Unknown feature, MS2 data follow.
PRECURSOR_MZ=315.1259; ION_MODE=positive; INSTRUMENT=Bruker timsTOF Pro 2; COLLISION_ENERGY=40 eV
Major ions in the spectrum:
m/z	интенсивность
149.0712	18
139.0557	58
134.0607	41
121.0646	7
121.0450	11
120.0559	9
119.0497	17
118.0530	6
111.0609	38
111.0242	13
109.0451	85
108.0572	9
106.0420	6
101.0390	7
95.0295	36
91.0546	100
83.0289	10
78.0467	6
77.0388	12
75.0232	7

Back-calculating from [M+H]+, 315.1259 - 1.0073 yields a neutral mass of 314.1186 Da.
Taking C16H15FN4O2 from the 45 candidates at 10 ppm (+2.3 ppm error, RDBE 11).
Product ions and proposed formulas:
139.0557 C8H8FO+, loss of C8H8N4O
111.0609 C7H8F+, loss of C9H8N4O2
109.0451 C7H6F+, loss of C9H10N4O2; fluorobenzyl
95.0295 C6H4F+, loss of C10H12N4O2
91.0546 C7H7+, loss of C9H9FN4O2
Cleaved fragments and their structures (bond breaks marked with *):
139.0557 *CCOc1ccccc1F
95.0295 *c1ccccc1F
All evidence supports C16H15FN4O2 with the connectivity COc1cccc(-c2nnn(CCOc3ccccc3F)n2)c1.
